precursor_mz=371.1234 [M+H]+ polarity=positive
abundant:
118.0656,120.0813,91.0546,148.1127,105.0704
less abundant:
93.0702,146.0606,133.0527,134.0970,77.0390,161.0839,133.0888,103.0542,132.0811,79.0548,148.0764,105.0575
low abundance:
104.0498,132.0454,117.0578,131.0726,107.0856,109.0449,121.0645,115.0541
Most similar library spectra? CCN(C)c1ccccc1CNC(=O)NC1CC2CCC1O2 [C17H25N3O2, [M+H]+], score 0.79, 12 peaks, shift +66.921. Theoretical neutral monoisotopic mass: 370.1151. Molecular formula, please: C20H19FN2O2S. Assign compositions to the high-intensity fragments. 146.0606 C9H8NO+, 134.0970 C9H12N+, 133.0527 C8H7NO+, 120.0813 C8H10N+, 118.0656 C8H8N+, 105.0704 C8H9+, 93.0702 C7H9+, 91.0546 C7H7+. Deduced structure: CCN(C(=O)Cn1c(-c2ccccc2F)csc1=O)c1ccccc1C. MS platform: Bruker timsTOF Pro 2. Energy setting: 60 eV. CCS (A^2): 186.3.
